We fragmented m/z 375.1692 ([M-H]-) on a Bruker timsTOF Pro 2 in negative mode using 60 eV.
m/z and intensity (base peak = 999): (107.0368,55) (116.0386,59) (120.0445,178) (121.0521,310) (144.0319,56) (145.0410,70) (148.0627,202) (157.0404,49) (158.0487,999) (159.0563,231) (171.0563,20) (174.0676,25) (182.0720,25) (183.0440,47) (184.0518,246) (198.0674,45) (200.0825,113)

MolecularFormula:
C19H20N8O
Chemical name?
2-[(4-{2-methyl-[1,2,4]triazolo[1,5-a]pyrazin-5-yl}piperazin-1-yl)methyl]-3,4-dihydroquinazolin-4-one
Connectivity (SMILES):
Cc1nc2cncc(N3CCN(Cc4nc5ccccc5c(=O)[nH]4)CC3)n2n1
